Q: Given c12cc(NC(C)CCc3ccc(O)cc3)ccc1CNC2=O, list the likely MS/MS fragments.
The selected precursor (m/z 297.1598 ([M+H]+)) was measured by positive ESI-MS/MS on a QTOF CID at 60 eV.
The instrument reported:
77.039 (425), 79.054 (95), 89.038 (21), 92.049 (51), 93.057 (23), 104.049 (31), 105.070 (24), 106.065 (400), 107.050 (999), 120.045 (61), 121.053 (28), 131.060 (323), 132.046 (70), 133.051 (48), 149.073 (65)
